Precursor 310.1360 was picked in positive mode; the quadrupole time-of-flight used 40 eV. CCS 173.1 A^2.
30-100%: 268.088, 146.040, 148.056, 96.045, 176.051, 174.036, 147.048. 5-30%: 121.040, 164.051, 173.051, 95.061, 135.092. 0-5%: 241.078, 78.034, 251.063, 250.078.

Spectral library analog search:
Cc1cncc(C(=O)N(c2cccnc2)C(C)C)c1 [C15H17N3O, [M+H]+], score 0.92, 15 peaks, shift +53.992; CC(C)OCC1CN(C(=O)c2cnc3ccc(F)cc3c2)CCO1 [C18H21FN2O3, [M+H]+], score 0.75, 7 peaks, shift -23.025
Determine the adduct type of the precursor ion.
[M+H]+
Formulas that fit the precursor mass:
C7H19ClF3N7O (-1.4 ppm), C18H16FN3O (+3.2 ppm), C8H14F3N9O (+4.5 ppm), C21H15N3 (+6.9 ppm), C13H25ClNO3P (+8.6 ppm); 33 CHNOPSFCl formulas within 10 ppm
What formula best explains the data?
C18H16FN3O
Precursor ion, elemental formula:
C18H17FN3O+
Neutral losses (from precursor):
C3H6 (propene) to 268.088
Write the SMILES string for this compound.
CC(C)N(C(=O)c1cnc2ccc(F)cc2c1)c1cccnc1
